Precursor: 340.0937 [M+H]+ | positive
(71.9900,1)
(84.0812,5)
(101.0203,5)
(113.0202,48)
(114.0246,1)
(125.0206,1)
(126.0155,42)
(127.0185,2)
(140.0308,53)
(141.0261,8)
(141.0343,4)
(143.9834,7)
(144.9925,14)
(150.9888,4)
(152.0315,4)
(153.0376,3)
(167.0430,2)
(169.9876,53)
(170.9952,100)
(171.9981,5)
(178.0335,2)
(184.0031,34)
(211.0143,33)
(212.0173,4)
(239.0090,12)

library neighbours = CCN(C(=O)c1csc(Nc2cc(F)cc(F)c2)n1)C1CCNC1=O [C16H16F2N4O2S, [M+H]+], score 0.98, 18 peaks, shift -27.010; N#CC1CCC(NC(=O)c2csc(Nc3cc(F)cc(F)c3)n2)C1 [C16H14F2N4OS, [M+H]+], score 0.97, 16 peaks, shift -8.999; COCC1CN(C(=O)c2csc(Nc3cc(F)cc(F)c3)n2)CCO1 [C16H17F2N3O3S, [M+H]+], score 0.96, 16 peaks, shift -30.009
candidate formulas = C16H18ClNO5 (-2.7 ppm), C15H15F2N3O2S (+3.3 ppm), C9H17F4N3O4S (-3.4 ppm), C18H14FN3OS (+6.7 ppm); 85 CHNOPSFCl formulas within 10 ppm
formula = C15H15F2N3O2S
fragments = 239.0090 C10H5F2N2OS+, 211.0143 C9H5F2N2S+, 126.0155 C6H2F2N+, 113.0202 C6H3F2+, 84.0812 C5H10N+
diagnostic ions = 84.0812 = tetrahydropyridinium (piperidine type)
smiles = C(=O)(c1csc(Nc2cc(F)cc(F)c2)n1)N1CCCC(O)C1
instrument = Bruker timsTOF Pro 2
collision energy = 60 eV
ccs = 174.9
